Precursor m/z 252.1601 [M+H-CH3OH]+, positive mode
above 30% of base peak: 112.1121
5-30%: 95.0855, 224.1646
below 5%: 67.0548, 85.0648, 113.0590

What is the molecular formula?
C15H25NO4
Formula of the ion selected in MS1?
C14H22NO3+
Annotate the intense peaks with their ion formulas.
224.1646 C13H22NO2+, 112.1121 C7H14N+, 95.0855 C7H11+, 67.0548 C5H7+
Loss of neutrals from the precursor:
CO (carbon monoxide) to 224.1646
Which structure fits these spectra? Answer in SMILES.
COC(=O)C1(NC(=O)C2CCOCC2)CCCCCC1
Instrument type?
Bruker timsTOF Pro 2
Energy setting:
stepped 20/40/60 eV
Collision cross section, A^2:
154.7
